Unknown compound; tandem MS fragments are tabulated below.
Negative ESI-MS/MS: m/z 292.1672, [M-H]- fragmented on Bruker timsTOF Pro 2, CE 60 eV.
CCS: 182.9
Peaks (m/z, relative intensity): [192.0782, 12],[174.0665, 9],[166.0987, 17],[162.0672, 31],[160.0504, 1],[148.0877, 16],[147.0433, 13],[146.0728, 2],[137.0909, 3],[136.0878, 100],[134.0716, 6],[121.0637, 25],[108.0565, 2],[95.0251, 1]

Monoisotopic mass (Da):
293.1739
Identify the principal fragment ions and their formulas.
166.0987 C8H12N3O-; 162.0672 C8H8N3O-; 136.0878 C7H10N3-
Suggest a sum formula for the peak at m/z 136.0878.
C7H10N3-
MolecularFormula:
C15H23N3O3
Structure, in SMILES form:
CCOC1CC(C(=O)Nc2cc(C3CCOCC3)[nH]n2)C1
So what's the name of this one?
3-ethoxy-N-[5-(oxan-4-yl)-1H-pyrazol-3-yl]cyclobutane-1-carboxamide
